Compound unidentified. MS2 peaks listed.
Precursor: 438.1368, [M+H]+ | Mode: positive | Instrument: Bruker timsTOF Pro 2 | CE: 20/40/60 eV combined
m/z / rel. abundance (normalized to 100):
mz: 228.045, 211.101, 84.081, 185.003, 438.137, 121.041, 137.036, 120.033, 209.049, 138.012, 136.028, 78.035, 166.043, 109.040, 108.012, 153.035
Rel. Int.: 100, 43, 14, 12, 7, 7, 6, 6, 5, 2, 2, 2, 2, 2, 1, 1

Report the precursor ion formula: C19H25ClN5O3S+
Label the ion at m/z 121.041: C6H5N2O+
Diagnostic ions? 84.081 = tetrahydropyridinium (piperidine type)
Provide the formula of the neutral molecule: C19H24ClN5O3S
Ring/double-bond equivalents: 10
Functional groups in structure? aniline nitrogen; sulfonamide; urea; benzene ring; pyridine; piperidine; aryl chloride
Annotated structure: CN(C)S(=O)(=O)c1ccc(NC(=O)N2CCC(Nc3ccc(Cl)cc3)CC2)nc1
Identify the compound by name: 4-[(4-chlorophenyl)amino]-N-[5-(dimethylsulfamoyl)pyridin-2-yl]piperidine-1-carboxamide
